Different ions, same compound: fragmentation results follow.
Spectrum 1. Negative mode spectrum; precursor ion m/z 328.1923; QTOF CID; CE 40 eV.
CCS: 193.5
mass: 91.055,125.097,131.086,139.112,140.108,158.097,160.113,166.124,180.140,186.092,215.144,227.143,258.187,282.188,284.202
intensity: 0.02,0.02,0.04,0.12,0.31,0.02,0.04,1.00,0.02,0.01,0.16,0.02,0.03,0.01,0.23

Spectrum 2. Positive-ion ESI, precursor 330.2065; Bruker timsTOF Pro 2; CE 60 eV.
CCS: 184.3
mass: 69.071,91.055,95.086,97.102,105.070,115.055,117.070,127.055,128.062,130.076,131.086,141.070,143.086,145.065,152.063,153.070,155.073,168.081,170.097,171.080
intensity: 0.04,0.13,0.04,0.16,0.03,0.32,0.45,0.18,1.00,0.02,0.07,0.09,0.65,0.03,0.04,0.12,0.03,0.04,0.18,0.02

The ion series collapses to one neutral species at 329.1996 from 328.1923 as [M-H]-, 329.1992 from 330.2065 as [M+H]+.
1. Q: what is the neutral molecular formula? C20H27NO3
2. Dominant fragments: from the [M+H]+ precursor, 170.097 C12H12N+, 143.086 C11H11+, 128.062 C10H8+, 117.070 C9H9+, 115.055 C9H7+
3. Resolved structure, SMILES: CC1CCCC(C(=O)N2CCC(c3ccccc3C(=O)O)CC2)C1
